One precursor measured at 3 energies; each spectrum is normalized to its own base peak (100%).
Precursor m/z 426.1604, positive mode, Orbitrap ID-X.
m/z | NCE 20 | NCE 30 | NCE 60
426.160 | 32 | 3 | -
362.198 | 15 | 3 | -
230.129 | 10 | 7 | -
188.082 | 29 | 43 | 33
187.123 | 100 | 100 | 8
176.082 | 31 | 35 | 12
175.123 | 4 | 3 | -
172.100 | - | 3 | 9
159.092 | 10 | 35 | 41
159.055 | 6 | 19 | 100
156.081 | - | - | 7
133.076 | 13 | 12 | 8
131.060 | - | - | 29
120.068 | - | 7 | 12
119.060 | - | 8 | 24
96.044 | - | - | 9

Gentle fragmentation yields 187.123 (C12H15N2+) as the main ion, while stronger fragmentation makes 159.055 (C9H7N2O+) the main ion.
Adduct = [M+H]+
Formula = C21H23N5O3S
Smiles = c12ccccc1N(C1CCN(C(=O)c3c(C)nc4ccccn34)CC1)S(=O)(=O)N2C
